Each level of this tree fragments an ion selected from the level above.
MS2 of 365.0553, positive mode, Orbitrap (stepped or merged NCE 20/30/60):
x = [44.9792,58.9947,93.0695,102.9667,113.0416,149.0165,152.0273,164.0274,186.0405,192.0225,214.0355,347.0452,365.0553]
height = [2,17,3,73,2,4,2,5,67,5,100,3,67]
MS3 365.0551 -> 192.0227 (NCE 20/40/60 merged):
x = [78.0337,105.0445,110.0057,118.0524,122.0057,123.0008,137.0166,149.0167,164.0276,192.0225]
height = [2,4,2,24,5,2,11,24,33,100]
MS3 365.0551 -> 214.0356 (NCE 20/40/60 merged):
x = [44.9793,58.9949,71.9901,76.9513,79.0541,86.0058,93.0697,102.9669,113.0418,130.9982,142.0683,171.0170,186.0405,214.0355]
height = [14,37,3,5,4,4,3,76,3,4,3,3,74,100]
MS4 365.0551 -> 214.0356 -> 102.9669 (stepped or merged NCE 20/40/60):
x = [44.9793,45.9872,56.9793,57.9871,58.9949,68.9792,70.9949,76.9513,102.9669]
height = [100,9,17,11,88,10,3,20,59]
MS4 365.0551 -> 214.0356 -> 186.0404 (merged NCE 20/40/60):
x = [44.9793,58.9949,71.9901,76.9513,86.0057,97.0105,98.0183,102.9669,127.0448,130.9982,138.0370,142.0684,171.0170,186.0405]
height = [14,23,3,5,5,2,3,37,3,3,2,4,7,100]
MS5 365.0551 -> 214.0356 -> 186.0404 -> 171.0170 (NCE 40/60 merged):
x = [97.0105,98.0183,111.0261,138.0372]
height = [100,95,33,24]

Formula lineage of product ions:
C15H17N4OS3+ -(C7H11NS2)-> C8H6N3OS+
C15H17N4OS3+ -(C6H5N3S)-> C9H12NOS2+ -(CO)-> C8H12NS2+ -(CH3)-> C7H9NS2+
1. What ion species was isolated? [M+H]+
2. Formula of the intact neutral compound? C15H16N4OS3
3. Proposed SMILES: CC(C)(C)c1csc(SCC(=O)Nc2cccc3nsnc23)n1
